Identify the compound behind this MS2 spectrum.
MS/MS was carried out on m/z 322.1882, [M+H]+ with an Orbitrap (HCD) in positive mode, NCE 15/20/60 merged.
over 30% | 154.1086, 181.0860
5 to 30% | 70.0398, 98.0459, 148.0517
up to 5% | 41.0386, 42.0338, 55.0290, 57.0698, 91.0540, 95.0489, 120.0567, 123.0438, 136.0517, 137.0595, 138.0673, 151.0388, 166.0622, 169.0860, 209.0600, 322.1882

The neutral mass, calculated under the [M+H]+ assumption, is 322.1882 - 1.0073 = 321.1809 Da.
6 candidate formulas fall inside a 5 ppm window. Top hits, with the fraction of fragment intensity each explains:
C12H24FN5O4 -1.0 ppm, 74%
C13H28N3O4P -2.6 ppm, 21%
C15H23N5O3 +2.6 ppm, 99%
C14H28ClN3O3 -3.1 ppm, 8%
C13H25F2N5S +3.3 ppm, 85%
m/z 137.0595 cannot arise from C13H25F2N5S, but from C15H23N5O3 it is readily C8H9O2+.
Of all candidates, C15H23N5O3 explains the product ions best (+2.6 ppm, RDBE 7).
Breaking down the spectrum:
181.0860 C10H13O3+, loss of C5H11N5
169.0860 C9H13O3+, loss of C6H11N5
154.1086 C6H12N5+, loss of C9H12O3
137.0595 C8H9O2+, loss of C7H15N5O
98.0459 C2H4N5+, loss of C13H20O3
57.0698 C4H9+, loss of C11H15N5O3; butyl cation
Structural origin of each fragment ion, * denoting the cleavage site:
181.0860 *Cc1cc(OC)c(OC)c(OC)c1
169.0860 *c1cc(OC)c(OC)c(OC)c1
154.1086 *CNc1nnn(CCCC)n1
57.0698 *CCCC
This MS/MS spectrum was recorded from CCCCn1nnc(NCc2cc(OC)c(OC)c(OC)c2)n1, which has the formula C15H23N5O3.
